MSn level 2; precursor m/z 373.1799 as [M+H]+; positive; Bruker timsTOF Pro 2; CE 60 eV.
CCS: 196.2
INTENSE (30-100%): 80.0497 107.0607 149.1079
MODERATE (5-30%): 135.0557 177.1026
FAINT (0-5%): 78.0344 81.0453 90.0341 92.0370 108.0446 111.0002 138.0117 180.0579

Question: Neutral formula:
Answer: C20H25ClN4O
Question: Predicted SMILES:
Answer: CCCn1ncc(C(=O)NC2CCN(c3cccc(Cl)c3)C2)c1C1CC1
